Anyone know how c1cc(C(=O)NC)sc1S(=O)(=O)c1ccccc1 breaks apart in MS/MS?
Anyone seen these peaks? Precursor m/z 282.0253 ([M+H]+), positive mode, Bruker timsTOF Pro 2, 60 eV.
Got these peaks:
strong (>30%): 97.0110 [C5H5S+] 77.0399 [C6H5+]
medium (5-30%): 125.0046 [C6H5OS+] 110.9911 [C5H3OS+] 86.9900 86.0064 84.0050 81.9875 [C4H2S+]
Collision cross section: 165.5
